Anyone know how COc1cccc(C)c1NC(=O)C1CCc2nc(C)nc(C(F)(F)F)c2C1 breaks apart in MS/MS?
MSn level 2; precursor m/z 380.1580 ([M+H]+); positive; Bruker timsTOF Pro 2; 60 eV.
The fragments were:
S [>30%] | 154.047, 195.074, 200.057, 213.064, 215.080
M [5-30%] | 123.069, 127.037, 174.053
Ion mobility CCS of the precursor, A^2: 185.3
